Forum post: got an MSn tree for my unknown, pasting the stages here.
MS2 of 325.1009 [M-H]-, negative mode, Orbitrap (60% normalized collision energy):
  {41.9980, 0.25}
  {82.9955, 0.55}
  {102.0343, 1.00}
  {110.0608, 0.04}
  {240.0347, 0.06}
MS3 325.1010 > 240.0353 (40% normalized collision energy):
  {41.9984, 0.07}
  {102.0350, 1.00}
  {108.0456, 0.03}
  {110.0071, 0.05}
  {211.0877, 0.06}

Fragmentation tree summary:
C18H17N2O2S- -(C5H9O)-> C13H8N2OS-
formula: C18H18N2O2S
smiles: N#Cc1cccc(C(=O)NC(c2cccs2)C2CCOCC2)c1
